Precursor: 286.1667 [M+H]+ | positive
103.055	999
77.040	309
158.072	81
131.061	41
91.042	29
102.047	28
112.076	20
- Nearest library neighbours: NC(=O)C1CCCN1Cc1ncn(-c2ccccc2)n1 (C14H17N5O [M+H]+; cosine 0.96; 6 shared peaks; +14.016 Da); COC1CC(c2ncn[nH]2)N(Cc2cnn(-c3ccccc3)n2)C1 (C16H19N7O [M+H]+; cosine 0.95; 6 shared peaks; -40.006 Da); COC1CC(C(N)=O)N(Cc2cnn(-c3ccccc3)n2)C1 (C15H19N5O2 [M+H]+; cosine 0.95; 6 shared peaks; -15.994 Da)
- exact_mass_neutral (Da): 285.1590
- Formula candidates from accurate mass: C15H19N5O (+1.6 ppm), C14H24ClN3O (-4.8 ppm), C10H19F4N5 (+6.2 ppm), C14H23NO5 (+6.3 ppm), C12H25F2NO2S (+7.1 ppm); 15 CHNOPSFCl formulas within 10 ppm
- What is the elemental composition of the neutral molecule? C15H19N5O
- Give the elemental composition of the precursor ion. C15H20N5O+
- What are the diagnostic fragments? 77.040 = phenyl
- Report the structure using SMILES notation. CC1(C)C(=O)NCCN1Cc1ncn(-c2ccccc2)n1
- Instrument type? Bruker timsTOF Pro 2
- Collision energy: 60 eV
- CCS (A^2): 171.0
